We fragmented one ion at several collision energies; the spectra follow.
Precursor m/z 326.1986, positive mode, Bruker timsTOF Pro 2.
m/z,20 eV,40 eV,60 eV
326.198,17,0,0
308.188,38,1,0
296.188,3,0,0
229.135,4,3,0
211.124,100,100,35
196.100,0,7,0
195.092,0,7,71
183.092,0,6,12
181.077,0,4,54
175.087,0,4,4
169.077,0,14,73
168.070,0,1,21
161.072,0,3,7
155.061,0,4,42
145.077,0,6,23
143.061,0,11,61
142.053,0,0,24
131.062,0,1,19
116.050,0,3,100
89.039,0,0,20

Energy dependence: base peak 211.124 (C14H15N2+) at low CE -> 116.050 (C8H6N+) at high CE.
ADDUCT	[M+H]+
FRAGMENTS	308.188 C18H22N5+; 211.124 C14H15N2+; 195.092 C13H11N2+; 183.092 C12H11N2+; 181.077 C12H9N2+; 169.077 C11H9N2+; 168.070 C11H8N2+; 155.061 C10H7N2+
FORMULA	C18H23N5O
SMILES	Cc1nc(C)n(CC2CCCN(c3ccc(C#N)cc3CO)C2)n1
